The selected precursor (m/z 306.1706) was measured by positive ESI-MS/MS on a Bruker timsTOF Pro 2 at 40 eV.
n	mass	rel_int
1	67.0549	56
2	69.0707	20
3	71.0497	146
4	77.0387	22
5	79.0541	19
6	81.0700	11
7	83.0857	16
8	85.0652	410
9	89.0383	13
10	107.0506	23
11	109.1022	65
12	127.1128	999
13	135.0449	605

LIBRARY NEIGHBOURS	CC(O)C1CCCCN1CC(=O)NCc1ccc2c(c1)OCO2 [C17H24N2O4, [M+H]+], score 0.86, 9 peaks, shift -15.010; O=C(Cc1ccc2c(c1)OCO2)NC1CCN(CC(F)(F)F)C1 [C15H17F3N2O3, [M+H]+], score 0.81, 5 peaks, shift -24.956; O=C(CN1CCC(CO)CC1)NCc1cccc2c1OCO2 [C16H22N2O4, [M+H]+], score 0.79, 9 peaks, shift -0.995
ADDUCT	[M+H]+
CANDIDATE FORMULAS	C10H20F5N5 (-1.8 ppm), C17H23NO4 (+2.0 ppm), C15H28FNS2 (-4.6 ppm), C7H22ClF2N9 (-7.1 ppm); 18 CHNOPSFCl formulas within 10 ppm
FORMULA	C17H23NO4
FRAGMENTS	135.0449 C8H7O2+; 127.1128 C8H15O+; 85.0652 C5H9O+
NAME	3-{[2-methyl-2-(oxan-2-yl)propanamido]methyl}benzoic acid
SMILES	CC(C)(C(=O)NCc1cccc(C(=O)O)c1)C1CCCCO1
